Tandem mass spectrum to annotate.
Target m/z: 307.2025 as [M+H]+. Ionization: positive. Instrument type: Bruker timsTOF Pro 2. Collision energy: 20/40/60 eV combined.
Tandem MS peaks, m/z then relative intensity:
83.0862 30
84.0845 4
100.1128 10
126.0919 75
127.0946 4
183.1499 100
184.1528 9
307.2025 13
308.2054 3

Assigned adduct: [M+H]+. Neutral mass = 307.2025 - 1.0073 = 306.1952 Da.
My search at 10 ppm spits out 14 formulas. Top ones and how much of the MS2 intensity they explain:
C10H26N8OS +0.6 ppm, 91%
C14H27FN2O4 -0.9 ppm, 91%
C17H26N2O3 +2.9 ppm, 91%
C12H27ClN6O +5.7 ppm, 91%
Parsimony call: C17H26N2O3 (+2.9 ppm, RDBE 6) beats C10H26N8OS, which covers the fragments equally but needs more heteroatom kinds.
Reading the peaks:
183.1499 C10H19N2O+, loss of C7H8O2
126.0919 C7H12NO+, loss of C10H15NO2
100.1128 C6H14N+, loss of C11H13NO3
83.0862 C6H11+, loss of C11H16N2O3
Q: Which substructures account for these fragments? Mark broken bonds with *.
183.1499 *C(C)CNC(=O)N1C(C)CCC1C
126.0919 *C(=O)N1C(C)CCC1C
100.1128 *N1C(C)CCC1C
83.0862 *C(C)CCC(*)C
Answer: N-[2-(3-methoxyphenoxy)propyl]-2,5-dimethylpyrrolidine-1-carboxamide; C17H26N2O3; COc1cccc(OC(C)CNC(=O)N2C(C)CCC2C)c1
